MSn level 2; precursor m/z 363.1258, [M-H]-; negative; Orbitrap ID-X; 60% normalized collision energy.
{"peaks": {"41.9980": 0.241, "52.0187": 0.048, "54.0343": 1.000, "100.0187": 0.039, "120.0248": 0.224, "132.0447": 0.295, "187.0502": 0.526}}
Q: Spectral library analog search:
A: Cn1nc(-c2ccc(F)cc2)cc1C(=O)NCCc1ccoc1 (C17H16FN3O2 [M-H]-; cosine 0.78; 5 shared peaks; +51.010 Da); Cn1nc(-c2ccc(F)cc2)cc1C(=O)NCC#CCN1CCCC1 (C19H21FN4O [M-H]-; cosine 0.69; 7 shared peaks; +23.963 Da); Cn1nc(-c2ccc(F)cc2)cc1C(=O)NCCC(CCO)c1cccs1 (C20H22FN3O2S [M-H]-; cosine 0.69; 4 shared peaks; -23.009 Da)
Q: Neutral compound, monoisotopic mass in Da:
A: 364.1336
Q: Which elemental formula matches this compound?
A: C20H17FN4O2
Q: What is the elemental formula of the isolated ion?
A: C20H16FN4O2-
Q: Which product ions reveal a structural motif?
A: 41.9980 = cyanate
Q: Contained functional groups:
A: amide, lactam, benzene ring, pyrazole, aryl fluoride
Q: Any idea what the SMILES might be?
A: Cn1nc(-c2ccc(F)cc2)cc1C(=O)Nc1ccc2c(c1)C(=O)NCC2
